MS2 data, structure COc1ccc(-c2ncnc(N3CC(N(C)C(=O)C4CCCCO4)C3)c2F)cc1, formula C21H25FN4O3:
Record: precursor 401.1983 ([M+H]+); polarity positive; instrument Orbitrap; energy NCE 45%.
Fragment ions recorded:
mz 56.049 | RelativeIntensity 70
mz 67.054 | RelativeIntensity 42
mz 70.065 | RelativeIntensity 104
mz 85.064 | RelativeIntensity 220
mz 98.060 | RelativeIntensity 125
mz 111.044 | RelativeIntensity 31
mz 123.080 | RelativeIntensity 25
mz 152.106 | RelativeIntensity 28
mz 154.086 | RelativeIntensity 33
mz 182.117 | RelativeIntensity 147
mz 220.088 | RelativeIntensity 126
mz 232.088 | RelativeIntensity 841
mz 246.104 | RelativeIntensity 51
mz 258.104 | RelativeIntensity 1000
mz 260.119 | RelativeIntensity 52
mz 269.140 | RelativeIntensity 44
mz 276.114 | RelativeIntensity 38
mz 289.146 | RelativeIntensity 129
mz 317.141 | RelativeIntensity 171
mz 401.198 | RelativeIntensity 280
